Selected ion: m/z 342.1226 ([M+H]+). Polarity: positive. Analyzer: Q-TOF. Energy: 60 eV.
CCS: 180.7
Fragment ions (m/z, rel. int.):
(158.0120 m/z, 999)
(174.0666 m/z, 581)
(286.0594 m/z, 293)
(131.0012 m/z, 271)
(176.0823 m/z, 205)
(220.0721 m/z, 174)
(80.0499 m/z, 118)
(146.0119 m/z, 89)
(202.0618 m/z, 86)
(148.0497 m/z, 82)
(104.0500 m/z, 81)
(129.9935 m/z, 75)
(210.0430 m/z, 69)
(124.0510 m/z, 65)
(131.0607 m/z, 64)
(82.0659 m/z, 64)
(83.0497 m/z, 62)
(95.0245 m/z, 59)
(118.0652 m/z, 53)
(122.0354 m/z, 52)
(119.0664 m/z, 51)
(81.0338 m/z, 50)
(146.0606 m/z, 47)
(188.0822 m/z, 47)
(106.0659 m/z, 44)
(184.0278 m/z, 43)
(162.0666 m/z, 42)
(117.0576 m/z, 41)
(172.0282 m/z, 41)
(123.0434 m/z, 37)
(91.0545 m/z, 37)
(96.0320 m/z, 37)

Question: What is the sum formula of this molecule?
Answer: C15H20ClN3O4
Question: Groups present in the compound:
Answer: ester; aniline nitrogen; pyrrolidine; aryl chloride
Question: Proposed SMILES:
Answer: C12(C(=O)OC(C)(C)C)COCC1CN(c1cn[nH]c(=O)c1Cl)C2
